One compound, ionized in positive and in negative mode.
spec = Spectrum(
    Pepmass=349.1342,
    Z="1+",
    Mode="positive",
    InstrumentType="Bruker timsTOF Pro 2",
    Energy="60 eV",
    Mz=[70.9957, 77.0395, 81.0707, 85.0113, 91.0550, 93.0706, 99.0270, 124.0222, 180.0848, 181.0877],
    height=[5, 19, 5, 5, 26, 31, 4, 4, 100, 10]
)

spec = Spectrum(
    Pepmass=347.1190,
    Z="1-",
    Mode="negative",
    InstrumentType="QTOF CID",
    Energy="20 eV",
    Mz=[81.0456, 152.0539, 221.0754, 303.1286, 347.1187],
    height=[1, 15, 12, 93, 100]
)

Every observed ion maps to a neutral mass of 348.1269 from 349.1342 as [M+H]+; 348.1263 from 347.1190 as [M-H]-.
1. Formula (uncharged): C16H20N4O3S
2. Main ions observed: from the [M-H]- precursor, 303.1286 C15H19N4OS-, 221.0754 C11H13N2OS-, 152.0539 C8H10NS-
3. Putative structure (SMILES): CC(NC(=O)c1c(C(=O)O)cnn1C)c1nc2c(s1)CCCCC2
